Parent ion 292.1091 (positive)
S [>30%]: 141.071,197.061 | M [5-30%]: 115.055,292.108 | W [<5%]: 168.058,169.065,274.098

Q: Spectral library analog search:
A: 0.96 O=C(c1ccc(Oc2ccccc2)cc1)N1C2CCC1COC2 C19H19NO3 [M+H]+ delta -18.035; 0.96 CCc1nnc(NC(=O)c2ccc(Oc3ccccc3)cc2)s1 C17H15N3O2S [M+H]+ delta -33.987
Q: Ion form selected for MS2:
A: [M+H]+
Q: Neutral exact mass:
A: 291.1008
Q: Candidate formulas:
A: C12H16F3N3S (+0.4 ppm), C11H18ClF4NO (+1.8 ppm), C17H13N3O2 (+3.6 ppm), C6H19ClFN7OS (-9.0 ppm); 35 CHNOPSFCl formulas within 10 ppm
Q: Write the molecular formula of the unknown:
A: C17H13N3O2
Q: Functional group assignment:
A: amide; benzene ring; pyrimidine
Q: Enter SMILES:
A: O=C(Nc1ncccn1)c1ccc(Oc2ccccc2)cc1
Q: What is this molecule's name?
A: 4-phenoxy-N-(pyrimidin-2-yl)benzamide
Q: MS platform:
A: Bruker timsTOF Pro 2
Q: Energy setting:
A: stepped 20/40/60 eV
Q: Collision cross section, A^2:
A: 171.8
